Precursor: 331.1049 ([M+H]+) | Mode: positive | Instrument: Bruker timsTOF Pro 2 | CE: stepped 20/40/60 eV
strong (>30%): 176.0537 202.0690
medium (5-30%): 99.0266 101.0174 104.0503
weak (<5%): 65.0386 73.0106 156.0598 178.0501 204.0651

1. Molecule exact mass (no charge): 330.0973
2. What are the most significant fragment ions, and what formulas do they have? 202.0690 C12H12NS+; 176.0537 C10H10NS+; 156.0598 C6H10N3S+; 101.0174 C3H5N2S+
3. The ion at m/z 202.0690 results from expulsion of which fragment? C4H7N3S
4. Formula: C16H18N4S2
5. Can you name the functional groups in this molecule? secondary amine, benzene ring, thiazole
6. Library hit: [(5-methyl-1,3,4-thiadiazol-2-yl)methyl][1-(4-methyl-2-phenyl-1,3-thiazol-5-yl)ethyl]amine
7. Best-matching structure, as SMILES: Cc1nnc(CNC(C)c2sc(-c3ccccc3)nc2C)s1
